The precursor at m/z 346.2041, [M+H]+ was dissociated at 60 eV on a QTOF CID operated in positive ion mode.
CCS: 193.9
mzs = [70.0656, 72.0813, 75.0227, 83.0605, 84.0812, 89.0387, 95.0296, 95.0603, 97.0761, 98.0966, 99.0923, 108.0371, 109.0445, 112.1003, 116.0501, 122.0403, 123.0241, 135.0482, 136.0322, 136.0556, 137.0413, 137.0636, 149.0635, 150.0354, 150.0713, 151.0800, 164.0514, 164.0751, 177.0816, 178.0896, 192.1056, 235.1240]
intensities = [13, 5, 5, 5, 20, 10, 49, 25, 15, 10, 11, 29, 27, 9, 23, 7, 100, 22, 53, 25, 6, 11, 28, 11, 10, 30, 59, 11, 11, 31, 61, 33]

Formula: C18H24FN5O
Smiles: CCN1CCN(c2ccc(C(=O)NCc3nccn3C)cc2F)CC1
